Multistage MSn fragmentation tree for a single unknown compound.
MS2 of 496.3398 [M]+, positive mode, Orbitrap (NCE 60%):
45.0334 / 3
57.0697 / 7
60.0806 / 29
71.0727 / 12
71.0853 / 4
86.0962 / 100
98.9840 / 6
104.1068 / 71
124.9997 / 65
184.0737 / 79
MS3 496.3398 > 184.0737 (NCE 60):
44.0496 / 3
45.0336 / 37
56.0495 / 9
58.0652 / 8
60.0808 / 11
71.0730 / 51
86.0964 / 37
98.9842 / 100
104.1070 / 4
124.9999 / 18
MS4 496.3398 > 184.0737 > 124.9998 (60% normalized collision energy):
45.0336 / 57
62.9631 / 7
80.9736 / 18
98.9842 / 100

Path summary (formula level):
C24H51NO7P+ -(C19H36O3)-> C5H15NO4P+ -(C3H9N)-> C2H6O4P+
formula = C24H51NO7P+
class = Lipids and lipid-like molecules > Glycerophospholipids > Glycerophosphocholines
smiles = CCCCCCCCCCCCCCCC(=O)OCC(O)COP(=O)(O)OCC[N+](C)(C)C
